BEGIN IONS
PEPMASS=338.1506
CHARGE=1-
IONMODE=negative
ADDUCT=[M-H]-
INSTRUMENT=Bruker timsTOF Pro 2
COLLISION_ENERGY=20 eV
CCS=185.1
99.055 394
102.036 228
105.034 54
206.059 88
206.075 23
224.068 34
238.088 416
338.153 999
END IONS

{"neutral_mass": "339.1583", "precursor_ion": "C19H20N3O3-", "fragments": "238.088 C15H12NO2-, 102.036 C7H4N-, 99.055 C4H7N2O-", "formula": "C19H21N3O3", "rdbe": "11", "groups": "lactam; methoxy; urea; benzene ring; piperazine", "smiles": "COc1ccccc1C(NC(=O)N1CCNC(=O)C1)c1ccccc1"}
